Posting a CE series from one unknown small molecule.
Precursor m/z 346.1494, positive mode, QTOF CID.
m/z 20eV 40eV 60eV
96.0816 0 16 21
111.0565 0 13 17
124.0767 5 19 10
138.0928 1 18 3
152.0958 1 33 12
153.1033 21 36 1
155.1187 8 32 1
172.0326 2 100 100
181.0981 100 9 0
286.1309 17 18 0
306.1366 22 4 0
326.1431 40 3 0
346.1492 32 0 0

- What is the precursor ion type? [M+H]+
- Formula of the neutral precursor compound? C14H18F3N5O2
- Enter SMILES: CN1CC2C(CCCN2C(=O)Nc2cn(C)nc2C(F)(F)F)C1=O
